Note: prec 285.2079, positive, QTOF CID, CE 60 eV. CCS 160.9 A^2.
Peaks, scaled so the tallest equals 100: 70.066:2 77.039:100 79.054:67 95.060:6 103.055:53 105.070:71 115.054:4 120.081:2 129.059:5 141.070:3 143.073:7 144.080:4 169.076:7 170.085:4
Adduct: [M+H]+
Neutral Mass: 284.2001
Precursor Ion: C17H25N4+
Formula: C17H24N4
Rdbe: 8
Smiles: [nH]1cc(CNCc2cccc(CN3CCCC3)c2)c(C)n1
